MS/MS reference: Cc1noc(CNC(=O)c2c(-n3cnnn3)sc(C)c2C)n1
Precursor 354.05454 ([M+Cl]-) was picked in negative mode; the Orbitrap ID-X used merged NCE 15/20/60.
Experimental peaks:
    {41.01419, 10}
    {41.99821, 9}
    {42.00935, 19}
    {179.02847, 25}
    {194.03933, 24}
    {233.02635, 16}
    {233.05080, 9}
    {290.07205, 100}
